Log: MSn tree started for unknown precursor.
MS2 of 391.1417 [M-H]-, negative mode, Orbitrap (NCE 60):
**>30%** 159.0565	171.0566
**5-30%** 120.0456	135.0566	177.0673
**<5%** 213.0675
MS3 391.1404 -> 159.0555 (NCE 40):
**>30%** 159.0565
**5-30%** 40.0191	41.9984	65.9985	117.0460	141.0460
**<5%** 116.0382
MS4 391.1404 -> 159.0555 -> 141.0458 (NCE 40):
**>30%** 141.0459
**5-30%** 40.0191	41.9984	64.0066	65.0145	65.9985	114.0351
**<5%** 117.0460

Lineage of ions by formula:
C21H19N4O4- -(C12H12N2O3)-> C9H7N2O- -(H2O)-> C9H5N2-
Question: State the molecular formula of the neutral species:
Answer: C21H20N4O4
Question: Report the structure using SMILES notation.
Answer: CN1C(=O)COc2cc(NC(=O)CCCc3nc(=O)c4ccccc4[nH]3)ccc21
